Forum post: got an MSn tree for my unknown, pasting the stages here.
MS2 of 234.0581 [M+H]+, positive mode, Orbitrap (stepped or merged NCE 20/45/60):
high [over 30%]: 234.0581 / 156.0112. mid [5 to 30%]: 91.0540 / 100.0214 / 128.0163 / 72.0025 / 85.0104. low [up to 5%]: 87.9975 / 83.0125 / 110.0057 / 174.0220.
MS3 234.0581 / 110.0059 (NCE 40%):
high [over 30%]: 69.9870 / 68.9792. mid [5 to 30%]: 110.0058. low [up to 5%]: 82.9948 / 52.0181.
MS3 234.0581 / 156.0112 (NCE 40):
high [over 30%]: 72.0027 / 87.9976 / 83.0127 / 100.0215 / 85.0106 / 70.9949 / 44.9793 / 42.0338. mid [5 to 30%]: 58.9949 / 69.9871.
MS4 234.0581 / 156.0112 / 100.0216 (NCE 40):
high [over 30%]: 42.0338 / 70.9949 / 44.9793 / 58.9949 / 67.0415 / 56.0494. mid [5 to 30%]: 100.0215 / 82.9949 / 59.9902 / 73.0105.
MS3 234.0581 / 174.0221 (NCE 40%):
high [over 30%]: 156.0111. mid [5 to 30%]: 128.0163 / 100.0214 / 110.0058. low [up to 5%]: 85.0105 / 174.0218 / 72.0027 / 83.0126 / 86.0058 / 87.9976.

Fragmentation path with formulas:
C12H12NO2S+, minus C7H8O2 gives C5H4NS+
C12H12NO2S+, minus C6H6 gives C6H6NO2S+, minus C2O2 gives C4H6NS+
Formula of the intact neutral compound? C12H11NO2S. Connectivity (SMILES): Cc1nc(Cc2ccccc2)sc1C(=O)O.
